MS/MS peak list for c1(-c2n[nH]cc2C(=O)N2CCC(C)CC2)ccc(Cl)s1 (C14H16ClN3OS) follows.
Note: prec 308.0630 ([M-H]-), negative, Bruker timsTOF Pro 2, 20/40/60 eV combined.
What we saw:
abundant: [272.087, 308.064]
less abundant: [105.975, 172.981]
low abundance: [116.980, 117.988, 118.995, 176.004]
Ion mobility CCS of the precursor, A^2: 171.4
